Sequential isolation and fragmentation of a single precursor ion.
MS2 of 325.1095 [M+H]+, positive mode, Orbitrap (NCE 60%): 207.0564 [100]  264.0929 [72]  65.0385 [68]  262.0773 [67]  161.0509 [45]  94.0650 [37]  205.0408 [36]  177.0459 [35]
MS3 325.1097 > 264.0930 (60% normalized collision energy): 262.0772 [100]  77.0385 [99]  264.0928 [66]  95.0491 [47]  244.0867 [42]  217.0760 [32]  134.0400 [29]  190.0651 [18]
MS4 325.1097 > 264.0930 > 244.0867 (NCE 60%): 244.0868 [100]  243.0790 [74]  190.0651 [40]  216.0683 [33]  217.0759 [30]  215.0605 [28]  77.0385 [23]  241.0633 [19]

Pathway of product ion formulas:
C17H14FN4O2+ -(CH3NO2)-> C16H11FN3+ -(FH)-> C16H10N3+
Q: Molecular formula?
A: C17H13FN4O2
Q: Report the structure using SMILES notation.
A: O=C(O)c1ccccc1Nc1nc(Nc2ccccc2)ncc1F
